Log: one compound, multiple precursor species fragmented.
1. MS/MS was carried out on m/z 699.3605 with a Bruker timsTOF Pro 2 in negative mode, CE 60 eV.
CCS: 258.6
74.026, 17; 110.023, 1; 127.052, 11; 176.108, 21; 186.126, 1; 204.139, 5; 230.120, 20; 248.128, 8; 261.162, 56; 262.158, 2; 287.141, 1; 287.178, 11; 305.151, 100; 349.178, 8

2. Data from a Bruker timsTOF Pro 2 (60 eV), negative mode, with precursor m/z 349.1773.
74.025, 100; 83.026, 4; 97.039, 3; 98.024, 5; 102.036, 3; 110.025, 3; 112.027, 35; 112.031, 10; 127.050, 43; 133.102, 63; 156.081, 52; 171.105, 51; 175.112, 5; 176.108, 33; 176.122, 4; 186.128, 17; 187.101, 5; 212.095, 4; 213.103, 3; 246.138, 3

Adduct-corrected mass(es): 350.1839 from 699.3605 as [2M-H]-; 350.1846 from 349.1773 as [M-H]-.
Suggest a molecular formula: C18H26N2O5. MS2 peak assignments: from the [M-H]- precursor, 171.105 C12H13N-; 156.081 C11H10N-; 133.102 C10H13-; 127.050 C5H7N2O2-; 74.025 C2H4NO2-. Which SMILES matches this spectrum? CC(NC(=O)c1ccc(C(C)(C)C)cc1)C(=O)NC(C(=O)O)C(C)O.
